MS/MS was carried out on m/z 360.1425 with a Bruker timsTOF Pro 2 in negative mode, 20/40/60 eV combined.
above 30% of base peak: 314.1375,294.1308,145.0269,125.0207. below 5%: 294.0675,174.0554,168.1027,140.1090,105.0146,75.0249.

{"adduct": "[M+HCOO]-", "formula": "C16H20F3NO2", "smiles": "C(NC(=O)c1cccc(C(F)F)c1F)C1CCCC(CO)C1"}
